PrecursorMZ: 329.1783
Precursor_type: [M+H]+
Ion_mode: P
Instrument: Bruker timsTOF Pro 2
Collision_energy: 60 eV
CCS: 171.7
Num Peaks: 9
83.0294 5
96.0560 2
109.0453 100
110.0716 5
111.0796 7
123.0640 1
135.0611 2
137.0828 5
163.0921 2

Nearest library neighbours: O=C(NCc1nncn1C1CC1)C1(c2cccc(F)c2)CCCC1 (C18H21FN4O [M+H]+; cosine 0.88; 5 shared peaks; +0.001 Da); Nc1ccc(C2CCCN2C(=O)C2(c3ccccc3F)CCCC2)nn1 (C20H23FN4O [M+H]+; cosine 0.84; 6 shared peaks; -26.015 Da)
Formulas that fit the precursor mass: C18H21FN4O (+3.3 ppm), C18H24N4S (-3.5 ppm), C15H31ClFO2P (-7.3 ppm), C16H31Cl2FO (-7.8 ppm); 38 CHNOPSFCl formulas within 10 ppm
Composition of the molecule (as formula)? C18H21FN4O
Peak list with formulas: 110.0716 C5H8N3+; 109.0453 C7H6F+
Compute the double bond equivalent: 10
Elucidated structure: Cc1nnc2n1CCN(C(=O)C1(c3ccccc3F)CCCC1)C2
